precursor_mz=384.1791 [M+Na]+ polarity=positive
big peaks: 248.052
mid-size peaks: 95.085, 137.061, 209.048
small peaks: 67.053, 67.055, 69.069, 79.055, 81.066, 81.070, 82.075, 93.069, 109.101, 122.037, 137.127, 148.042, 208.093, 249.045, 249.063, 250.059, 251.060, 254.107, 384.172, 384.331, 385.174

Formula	C20H27NO5
Fragments	248.052 C10H11NNaO5+; 137.061 C8H9O2+; 95.085 C7H11+; 81.070 C6H9+; 79.055 C6H7+
Smiles	C1(C)(C)C2CC(OC(=O)c3ccc(OCC(N)=O)c(OC)c3)C(C)C1C2
Name	2,6,6-trimethylbicyclo[3.1.1]heptan-3-yl 4-(carbamoylmethoxy)-3-methoxybenzoate
Instrument	Bruker timsTOF Pro 2
Collision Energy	40 eV
Ccs	209.9
